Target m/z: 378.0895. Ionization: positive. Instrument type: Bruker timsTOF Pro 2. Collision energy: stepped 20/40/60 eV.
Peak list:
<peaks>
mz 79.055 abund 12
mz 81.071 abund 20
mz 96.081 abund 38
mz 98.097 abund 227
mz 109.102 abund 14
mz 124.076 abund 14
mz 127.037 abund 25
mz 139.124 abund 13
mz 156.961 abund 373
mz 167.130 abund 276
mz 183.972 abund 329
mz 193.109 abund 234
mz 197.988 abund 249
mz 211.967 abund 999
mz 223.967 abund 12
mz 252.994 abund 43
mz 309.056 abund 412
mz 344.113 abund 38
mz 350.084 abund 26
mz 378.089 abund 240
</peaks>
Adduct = [M+H]+
Formula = C17H17Cl2N5O
Smiles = O=C(c1cc2c(Cl)c(Cl)ccc2[nH]1)N1CCCC(Cn2ccnn2)C1
